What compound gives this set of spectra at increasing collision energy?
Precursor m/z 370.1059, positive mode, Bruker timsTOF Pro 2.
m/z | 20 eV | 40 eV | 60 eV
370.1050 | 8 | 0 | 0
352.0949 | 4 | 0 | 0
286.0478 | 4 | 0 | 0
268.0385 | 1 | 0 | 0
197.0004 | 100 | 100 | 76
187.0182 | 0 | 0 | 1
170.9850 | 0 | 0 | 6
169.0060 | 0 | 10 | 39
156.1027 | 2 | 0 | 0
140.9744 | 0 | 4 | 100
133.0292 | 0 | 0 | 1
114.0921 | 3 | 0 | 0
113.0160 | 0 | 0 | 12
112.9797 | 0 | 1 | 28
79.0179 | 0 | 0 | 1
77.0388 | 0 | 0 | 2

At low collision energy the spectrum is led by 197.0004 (C9H6ClO3+); at high energy, 140.9744 (C6H2ClO2+) takes over.
Adduct: [M+H]+. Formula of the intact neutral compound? C17H20ClNO6. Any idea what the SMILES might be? C(CC(=O)O)N(C(=O)c1cc(Cl)c2c(c1)OCCO2)C1CCOCC1. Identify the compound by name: 3-[1-(8-chloro-2,3-dihydro-1,4-benzodioxin-6-yl)-N-(oxan-4-yl)formamido]propanoic acid.
